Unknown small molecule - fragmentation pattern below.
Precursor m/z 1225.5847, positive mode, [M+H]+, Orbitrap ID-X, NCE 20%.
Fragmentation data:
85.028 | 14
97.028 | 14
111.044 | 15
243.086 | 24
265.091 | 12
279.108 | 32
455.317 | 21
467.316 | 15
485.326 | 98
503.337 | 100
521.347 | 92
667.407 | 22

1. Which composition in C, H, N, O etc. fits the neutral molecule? C57H92O28
2. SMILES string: CC1OC(OC2C(OC(=O)C34CCC(C)(C)CC3C3=CCC5C6(C)CC(O)C(OC7OC(CO)C(O)C(O)C7O)C(CO)(CO)C6CCC5(C)C3(C)CC4O)OCC(O)C2O)C(O)C(O)C1OC1OCC(O)C(OC2OCC(O)(CO)C2O)C1O
3. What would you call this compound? Platycodin D
4. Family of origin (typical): Campanulaceae
